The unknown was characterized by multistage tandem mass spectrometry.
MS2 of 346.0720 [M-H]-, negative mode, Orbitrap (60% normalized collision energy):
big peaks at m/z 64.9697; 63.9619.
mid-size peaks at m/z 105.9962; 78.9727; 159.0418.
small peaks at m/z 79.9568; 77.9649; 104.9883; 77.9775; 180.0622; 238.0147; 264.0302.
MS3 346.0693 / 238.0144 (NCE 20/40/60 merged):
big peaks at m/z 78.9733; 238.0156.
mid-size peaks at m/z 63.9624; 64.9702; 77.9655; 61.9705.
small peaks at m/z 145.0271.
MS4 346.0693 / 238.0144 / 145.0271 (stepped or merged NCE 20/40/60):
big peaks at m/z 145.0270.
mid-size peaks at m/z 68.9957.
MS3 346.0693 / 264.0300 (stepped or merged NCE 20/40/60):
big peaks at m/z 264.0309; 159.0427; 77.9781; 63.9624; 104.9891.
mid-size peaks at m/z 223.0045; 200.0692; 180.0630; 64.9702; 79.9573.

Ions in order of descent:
C15H15F3NO3S-, minus C2H7FO2 gives C13H8F2NOS-
Question: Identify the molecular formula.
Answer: C15H16F3NO3S
Question: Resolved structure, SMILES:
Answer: CC(Cc1ccco1)NS(=O)(=O)Cc1ccc(C(F)(F)F)cc1
